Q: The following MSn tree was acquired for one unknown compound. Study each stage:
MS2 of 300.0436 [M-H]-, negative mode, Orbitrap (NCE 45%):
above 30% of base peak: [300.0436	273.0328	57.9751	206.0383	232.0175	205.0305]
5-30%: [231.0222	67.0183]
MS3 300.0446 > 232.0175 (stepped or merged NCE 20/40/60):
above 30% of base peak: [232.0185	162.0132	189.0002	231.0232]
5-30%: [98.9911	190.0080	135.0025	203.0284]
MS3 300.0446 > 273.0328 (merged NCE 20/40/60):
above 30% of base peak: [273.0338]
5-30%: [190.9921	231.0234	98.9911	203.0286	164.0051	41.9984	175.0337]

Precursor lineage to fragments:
C14H10N3O3S- -(C4H4O)-> C10H6N3O2S-
C14H10N3O3S- -(CHN)-> C13H9N2O3S-
formula	C14H11N3O3S
smiles	CC(=O)Nc1ccc2nc(NC(=O)c3ccco3)sc2c1
